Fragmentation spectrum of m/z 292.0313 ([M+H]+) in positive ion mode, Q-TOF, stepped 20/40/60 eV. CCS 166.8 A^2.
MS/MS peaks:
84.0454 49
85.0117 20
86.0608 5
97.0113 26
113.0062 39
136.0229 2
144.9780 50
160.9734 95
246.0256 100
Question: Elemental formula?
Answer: C10H13NO5S2
Question: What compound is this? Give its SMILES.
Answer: Cc1csc(S(=O)(=O)N2CCOC(C(=O)O)C2)c1
